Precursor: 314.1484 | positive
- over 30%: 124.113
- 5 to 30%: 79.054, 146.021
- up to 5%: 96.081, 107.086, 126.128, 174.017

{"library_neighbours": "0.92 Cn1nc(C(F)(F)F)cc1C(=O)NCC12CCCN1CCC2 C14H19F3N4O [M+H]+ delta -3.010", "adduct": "[M+H]+", "neutral_mass": "313.1402", "formula": "C15H18F3N3O", "smiles": "NC1CC12CCC(NC(=O)c1cc(C(F)(F)F)ccn1)CC2", "instrument": "Bruker timsTOF Pro 2", "collision_energy": "40 eV", "ccs": "172.9"}
